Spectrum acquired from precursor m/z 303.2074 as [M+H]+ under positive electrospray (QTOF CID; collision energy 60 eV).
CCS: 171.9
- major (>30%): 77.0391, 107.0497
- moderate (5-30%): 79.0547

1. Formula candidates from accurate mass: C15H27FN2O3 (-1.5 ppm), C18H26N2O2 (+2.3 ppm), C8H24F2N8O2 (+3.6 ppm), C13H27ClN6 (+5.1 ppm), C13H26F4N2O (+6.6 ppm); 11 CHNOPSFCl formulas within 10 ppm
2. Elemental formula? C18H26N2O2
3. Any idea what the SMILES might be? CC1CN(Cc2ccccc2OC2CCCC2)CC1C(N)=O
